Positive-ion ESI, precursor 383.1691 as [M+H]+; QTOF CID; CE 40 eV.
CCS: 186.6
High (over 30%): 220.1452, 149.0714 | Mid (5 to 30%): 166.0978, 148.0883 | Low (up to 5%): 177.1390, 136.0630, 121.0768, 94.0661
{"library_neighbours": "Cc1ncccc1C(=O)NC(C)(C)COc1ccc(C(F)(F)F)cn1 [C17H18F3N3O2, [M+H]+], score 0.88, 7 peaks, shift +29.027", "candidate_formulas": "C18H21F3N4O2 (+0.4 ppm), C15H22N6O6 (+4.6 ppm), C16H29F2N2O2PS (-9.7 ppm); 93 CHNOPSFCl formulas within 10 ppm", "formula": "C18H21F3N4O2", "smiles": "CN(C)c1ccc(C(=O)NC(C)(C)COc2ccc(C(F)(F)F)cn2)cn1"}
